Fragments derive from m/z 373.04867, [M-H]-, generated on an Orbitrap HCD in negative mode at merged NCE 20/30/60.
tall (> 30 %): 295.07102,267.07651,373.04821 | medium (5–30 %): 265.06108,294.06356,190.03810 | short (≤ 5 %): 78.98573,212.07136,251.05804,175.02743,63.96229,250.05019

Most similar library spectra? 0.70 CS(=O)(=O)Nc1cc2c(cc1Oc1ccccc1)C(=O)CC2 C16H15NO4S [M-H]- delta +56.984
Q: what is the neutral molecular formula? C17H14N2O6S
Please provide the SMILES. S(C)(=O)(=O)Nc1cc2occ(NC=O)c(=O)c2cc1Oc1ccccc1
Known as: Iguratimod
